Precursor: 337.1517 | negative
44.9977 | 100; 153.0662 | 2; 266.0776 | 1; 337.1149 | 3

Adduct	[M+HCOO]-
Candidate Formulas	C14H20N4O3 (-0.1 ppm), C14H28O2S2 (+1.5 ppm), C9H21ClN8O (+2.8 ppm), C11H21FN4O4 (-4.1 ppm); 8 CHNOPSFCl formulas within 5 ppm
Formula	C14H20N4O3
Smiles	N1(C(=O)c2ccn(C)c(=O)c2)CCN(C(=O)NCC)CC1
Name	N-ethyl-4-(1-methyl-2-oxo-1,2-dihydropyridine-4-carbonyl)piperazine-1-carboxamide
Instrument	Orbitrap ID-X
Collision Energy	NCE 15/20/60 merged
